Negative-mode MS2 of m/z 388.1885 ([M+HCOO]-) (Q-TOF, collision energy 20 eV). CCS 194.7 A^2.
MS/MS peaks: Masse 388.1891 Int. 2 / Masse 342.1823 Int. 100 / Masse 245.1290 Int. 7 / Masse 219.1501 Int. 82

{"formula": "C19H25N3O3", "fragments": "342.1823 C19H24N3O3-, 245.1290 C14H17N2O2-, 219.1501 C13H19N2O-", "smiles": "Cc1cccc(C(C)(C)CNC(=O)CNC(=O)NCc2ccco2)c1"}
